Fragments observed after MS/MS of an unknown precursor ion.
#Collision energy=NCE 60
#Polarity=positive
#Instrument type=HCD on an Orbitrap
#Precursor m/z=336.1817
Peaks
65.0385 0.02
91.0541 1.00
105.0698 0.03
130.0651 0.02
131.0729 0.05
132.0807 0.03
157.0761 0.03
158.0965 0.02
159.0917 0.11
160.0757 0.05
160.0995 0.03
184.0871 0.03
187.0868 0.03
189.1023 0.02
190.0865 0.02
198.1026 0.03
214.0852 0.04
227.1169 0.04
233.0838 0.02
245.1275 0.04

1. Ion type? [M+H]+
2. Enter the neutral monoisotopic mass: 335.1746
3. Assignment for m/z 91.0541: C7H7+
4. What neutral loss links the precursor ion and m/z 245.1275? C7H7
5. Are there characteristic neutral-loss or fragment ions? 91.0541 = benzyl/tropylium
6. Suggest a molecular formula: C19H21N5O
7. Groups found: amide, aniline nitrogen, benzene ring
8. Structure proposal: Cc1ccc(Nc2n[nH]nc2C(=O)N(C)Cc2ccccc2)cc1C
